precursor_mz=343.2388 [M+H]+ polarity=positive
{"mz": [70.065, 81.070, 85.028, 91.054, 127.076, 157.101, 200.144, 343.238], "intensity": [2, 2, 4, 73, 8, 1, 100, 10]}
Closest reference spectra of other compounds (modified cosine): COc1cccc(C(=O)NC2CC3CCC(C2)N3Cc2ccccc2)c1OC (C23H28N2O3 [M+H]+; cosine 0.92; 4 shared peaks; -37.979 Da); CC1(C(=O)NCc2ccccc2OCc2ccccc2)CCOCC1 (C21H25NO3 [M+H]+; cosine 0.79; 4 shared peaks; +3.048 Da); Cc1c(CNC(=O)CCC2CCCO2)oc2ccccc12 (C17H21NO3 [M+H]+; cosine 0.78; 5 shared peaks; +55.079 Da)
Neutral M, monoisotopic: 342.2307
Determine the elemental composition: C21H30N2O2
What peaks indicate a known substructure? 91.054 = benzyl/tropylium; 70.065 = pyrrolinium (proline/pyrrolidine immonium)
Which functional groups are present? amide, tertiary amine, benzene ring, piperidine, pyrrolidine
Q: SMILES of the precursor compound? O=C(CCC1CCCO1)NC1CC2CCC(C1)N2Cc1ccccc1
Instrument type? Bruker timsTOF Pro 2
Which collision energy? 40 eV
CCS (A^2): 184.5
